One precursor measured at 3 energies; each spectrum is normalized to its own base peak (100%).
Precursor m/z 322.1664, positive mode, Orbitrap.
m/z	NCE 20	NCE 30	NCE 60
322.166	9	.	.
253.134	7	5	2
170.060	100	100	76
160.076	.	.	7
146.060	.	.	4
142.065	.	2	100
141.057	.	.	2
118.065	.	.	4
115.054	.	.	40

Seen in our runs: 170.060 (C11H8NO+) tops the low-energy scan, 142.065 (C10H8N+) tops the high-energy scan.
1. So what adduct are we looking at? [M+H]+
2. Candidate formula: C18H19N5O
3. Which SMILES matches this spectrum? O=C(c1ccc(-n2cccc2)cc1)N1CCCC1Cn1nccn1
